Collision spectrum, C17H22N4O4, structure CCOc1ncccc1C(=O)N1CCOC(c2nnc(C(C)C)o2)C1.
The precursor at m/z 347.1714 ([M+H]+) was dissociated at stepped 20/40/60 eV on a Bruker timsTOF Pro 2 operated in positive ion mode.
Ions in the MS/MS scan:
mz        height    annotation
66.0337   3         C4H4N+
80.0493   3         C5H6N+
86.0599   3         C4H8NO+
94.0290   32        C5H4NO+
113.0714  9         C5H9N2O+
121.0401  3         C6H5N2O+
122.0241  100       C6H4NO2+
124.0397  5         C6H6NO2+
141.1026  9         C7H13N2O+
150.0555  67        C8H8NO2+
155.0819  9         C7H11N2O2+
165.0663  6         C8H9N2O2+
183.1132  66        C9H15N2O2+
198.1239  7         C9H16N3O2+
319.1402  3         C15H19N4O4+
347.1717  37        C17H23N4O4+
CCS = 180.7
